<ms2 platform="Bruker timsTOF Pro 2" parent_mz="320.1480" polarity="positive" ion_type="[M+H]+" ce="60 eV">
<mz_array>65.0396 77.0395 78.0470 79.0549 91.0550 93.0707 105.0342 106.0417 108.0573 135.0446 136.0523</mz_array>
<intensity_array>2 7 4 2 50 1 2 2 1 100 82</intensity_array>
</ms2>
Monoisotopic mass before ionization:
319.1395
Formulas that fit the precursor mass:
C18H22FNOS (+0.3 ppm), C15H20F3NO3 (+3.7 ppm), C9H21F3N5O2P (+7.0 ppm); 36 CHNOPSFCl formulas within 10 ppm
From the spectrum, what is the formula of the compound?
C15H20F3NO3
Major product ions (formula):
136.0523 C8H8O2+; 135.0446 C8H7O2+
What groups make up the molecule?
alcohol; methoxy; tertiary amine; benzene ring; piperidine; trifluoromethyl
Top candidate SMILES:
COc1cccc(CN2CCC(O)(C(F)(F)F)CC2)c1OC
